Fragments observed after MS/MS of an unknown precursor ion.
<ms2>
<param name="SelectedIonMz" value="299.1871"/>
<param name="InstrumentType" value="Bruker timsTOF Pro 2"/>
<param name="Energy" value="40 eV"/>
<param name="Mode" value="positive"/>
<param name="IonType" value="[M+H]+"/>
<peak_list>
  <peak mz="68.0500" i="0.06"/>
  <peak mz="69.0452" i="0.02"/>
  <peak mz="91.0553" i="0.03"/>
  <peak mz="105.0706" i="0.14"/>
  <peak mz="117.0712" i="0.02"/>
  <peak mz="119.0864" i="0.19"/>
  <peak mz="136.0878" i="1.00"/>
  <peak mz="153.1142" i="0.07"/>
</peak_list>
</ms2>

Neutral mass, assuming [M+H]+: 299.1871 - 1.0073 = 298.1798 Da.
The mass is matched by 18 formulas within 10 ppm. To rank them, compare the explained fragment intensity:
C17H22N4O +1.6 ppm, 100%
C14H23FN4O2 -2.3 ppm, 100%
C15H27N2O2P -4.0 ppm, 100%
C10H19FN10 +6.7 ppm, 100%
C14H26N4OS -9.8 ppm, 100%
Fragment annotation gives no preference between C17H22N4O and C10H19FN10; C17H22N4O is the formula (+1.6 ppm, RDBE 9).
MS2 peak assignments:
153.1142 C7H13N4+, loss of C10H10O
136.0878 C7H10N3+, loss of C10H13NO
119.0864 C9H11+, loss of C8H12N4O
105.0706 C8H9+, loss of C9H14N4O
68.0500 C4H6N+, loss of C13H17N3O
Fragment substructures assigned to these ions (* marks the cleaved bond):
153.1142 *NC1CCCn2nc(C)nc21
136.0878 *C1CCCn2nc(C)nc21
119.0864 *CCc1cccc(C)c1
105.0706 *Cc1cccc(C)c1
Spectrum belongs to N-{2-methyl-5H,6H,7H,8H-[1,2,4]triazolo[1,5-a]pyridin-8-yl}-3-(3-methylphenyl)propanamide (C17H22N4O); structure given as c1ccc(C)cc1CCC(=O)NC1CCCn2nc(C)nc21.
Stereo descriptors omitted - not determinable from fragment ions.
